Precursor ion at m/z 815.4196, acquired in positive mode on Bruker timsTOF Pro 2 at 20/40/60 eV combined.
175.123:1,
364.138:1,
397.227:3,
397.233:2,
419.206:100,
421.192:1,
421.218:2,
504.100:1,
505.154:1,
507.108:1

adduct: [2M+Na]+
formula: C22H28N4O3
smiles: CN(CC1COc2ccccc2O1)C(=O)NC1CCN(Cc2ccncc2)CC1
